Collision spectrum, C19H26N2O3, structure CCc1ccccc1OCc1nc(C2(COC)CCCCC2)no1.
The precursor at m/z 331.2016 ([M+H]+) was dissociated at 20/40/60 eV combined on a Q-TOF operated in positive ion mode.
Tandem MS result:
195.113	999
153.103	584
331.202	558
169.134	558
95.086	453
135.082	327
105.070	253
210.137	216
167.082	205
167.118	192
93.070	166
Collision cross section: 179.0
